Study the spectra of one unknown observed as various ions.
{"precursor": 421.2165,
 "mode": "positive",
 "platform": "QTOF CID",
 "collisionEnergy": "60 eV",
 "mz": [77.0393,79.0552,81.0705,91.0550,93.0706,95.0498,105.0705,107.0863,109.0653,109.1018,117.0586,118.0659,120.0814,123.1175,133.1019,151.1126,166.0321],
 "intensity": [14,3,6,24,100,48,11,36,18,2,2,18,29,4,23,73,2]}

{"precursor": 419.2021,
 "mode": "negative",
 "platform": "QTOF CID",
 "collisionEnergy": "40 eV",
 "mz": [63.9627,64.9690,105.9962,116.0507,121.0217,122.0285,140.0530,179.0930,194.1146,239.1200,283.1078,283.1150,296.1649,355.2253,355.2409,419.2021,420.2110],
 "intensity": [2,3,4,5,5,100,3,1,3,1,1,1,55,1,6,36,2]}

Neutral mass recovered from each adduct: 420.2092 from 421.2165 as [M+H]+; 420.2094 from 419.2021 as [M-H]-.
FORMULA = C22H32N2O4S
FRAGMENTS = from the [M+H]+ precursor, 151.1126 C10H15O+, 120.0814 C8H10N+, 107.0863 C8H11+, 95.0498 C6H7O+, 93.0706 C7H9+
SMILES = CC(C)NS(=O)(=O)Cc1ccccc1CNC(=O)C12CC3CC(CC(O)(C3)C1)C2
